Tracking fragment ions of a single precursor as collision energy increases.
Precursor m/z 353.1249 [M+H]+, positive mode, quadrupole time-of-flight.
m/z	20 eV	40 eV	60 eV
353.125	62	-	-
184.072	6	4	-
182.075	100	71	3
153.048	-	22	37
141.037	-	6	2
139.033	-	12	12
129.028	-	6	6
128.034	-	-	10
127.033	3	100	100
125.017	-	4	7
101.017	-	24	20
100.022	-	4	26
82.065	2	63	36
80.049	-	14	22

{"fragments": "153.048 C7H9N2S+; 139.033 C6H7N2S+; 127.033 C5H7N2S+; 101.017 C3H5N2S+; 82.065 C5H8N+; 80.049 C5H6N+", "formula": "C16H18F2N4OS", "smiles": "O=C(CCN1CCN(c2nccs2)CC1)Nc1ccc(F)c(F)c1"}
